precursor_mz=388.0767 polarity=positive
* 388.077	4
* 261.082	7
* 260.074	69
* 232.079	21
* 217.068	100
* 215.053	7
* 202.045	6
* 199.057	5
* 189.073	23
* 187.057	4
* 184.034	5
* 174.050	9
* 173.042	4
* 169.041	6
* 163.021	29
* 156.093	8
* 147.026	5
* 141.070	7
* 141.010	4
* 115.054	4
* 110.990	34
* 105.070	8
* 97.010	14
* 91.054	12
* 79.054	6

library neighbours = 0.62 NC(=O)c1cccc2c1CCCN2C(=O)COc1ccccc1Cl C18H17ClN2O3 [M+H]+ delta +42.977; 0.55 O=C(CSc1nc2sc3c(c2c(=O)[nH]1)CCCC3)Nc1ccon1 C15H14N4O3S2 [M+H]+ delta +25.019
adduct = [M+H-H2O]+
formula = C20H20ClNO4S
precursor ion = C20H19ClNO3S+
fragments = 261.082 C14H15NO2S+; 260.074 C14H14NO2S+; 232.079 C13H14NOS+; 169.041 C9H10ClO+; 163.021 C9H7OS+; 147.026 C9H7S+; 105.070 C8H9+; 79.054 C6H7+
groups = amide; alcohol; benzene ring; furan; thiophene; aryl chloride
smiles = CC(C)(Oc1ccc(Cl)cc1)C(=O)NCC(O)c1ccc(-c2ccsc2)o1
instrument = Orbitrap ID-X, MSn scans merged into one pseudo-MS2
collision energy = stepped or merged NCE 15/20/40/60
